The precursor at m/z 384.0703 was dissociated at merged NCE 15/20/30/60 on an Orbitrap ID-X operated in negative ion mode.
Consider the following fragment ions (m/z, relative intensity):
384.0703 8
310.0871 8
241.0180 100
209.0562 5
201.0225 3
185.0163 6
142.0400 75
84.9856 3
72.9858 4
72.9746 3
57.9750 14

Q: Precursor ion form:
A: [M-H]-
Q: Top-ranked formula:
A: C16H15N7OS2
Q: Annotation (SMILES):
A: CC(C)c1nnc(NC(=O)CSc2nnc3c(n2)[nH]c2ccccc23)s1
